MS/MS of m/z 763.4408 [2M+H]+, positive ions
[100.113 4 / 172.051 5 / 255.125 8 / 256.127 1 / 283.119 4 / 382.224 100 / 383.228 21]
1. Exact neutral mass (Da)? 381.2165
2. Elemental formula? C21H27N5O2
3. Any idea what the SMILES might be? O=C(c1cccc(-n2cncn2)c1)N1CCC(C(=O)N2CCCCCC2)CC1
4. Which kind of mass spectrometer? Bruker timsTOF Pro 2
5. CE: stepped 20/40/60 eV
6. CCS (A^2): 277.7
